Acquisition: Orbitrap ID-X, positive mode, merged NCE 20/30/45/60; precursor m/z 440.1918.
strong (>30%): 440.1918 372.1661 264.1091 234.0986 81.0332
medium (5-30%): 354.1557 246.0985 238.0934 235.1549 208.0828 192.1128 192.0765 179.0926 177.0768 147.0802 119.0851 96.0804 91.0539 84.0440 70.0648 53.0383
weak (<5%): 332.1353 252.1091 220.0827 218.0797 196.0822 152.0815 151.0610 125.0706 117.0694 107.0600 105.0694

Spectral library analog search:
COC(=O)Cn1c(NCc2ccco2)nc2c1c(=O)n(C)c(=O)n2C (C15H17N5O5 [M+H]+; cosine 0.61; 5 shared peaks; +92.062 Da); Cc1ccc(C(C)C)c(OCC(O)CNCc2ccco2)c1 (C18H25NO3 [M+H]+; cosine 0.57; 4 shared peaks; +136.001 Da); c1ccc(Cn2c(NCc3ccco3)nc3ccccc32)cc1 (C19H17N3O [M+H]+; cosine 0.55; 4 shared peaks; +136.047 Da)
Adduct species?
[M+H]+
Possible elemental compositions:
C22H28ClF2N3O2 (+1.6 ppm), C14H26F5N5O5 (-2.0 ppm), C22H25N5O5 (-2.4 ppm), C16H30ClF4N3O4 (-3.6 ppm), C17H28ClF6N3O (+4.6 ppm); 79 CHNOPSFCl formulas within 5 ppm
Molecular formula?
C22H25N5O5
Assign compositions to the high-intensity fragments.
372.1661 C18H22N5O4+, 264.1091 C11H14N5O3+, 234.0986 C10H12N5O2+, 147.0802 C10H11O+, 81.0332 C5H5O+
Degrees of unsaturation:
13
Present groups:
alcohol, benzene ring, furan, imidazole, pyrimidine
SMILES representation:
Cc1ccccc1OCC(O)Cn1c(NCc2ccco2)nc2c1c(=O)n(C)c(=O)n2C
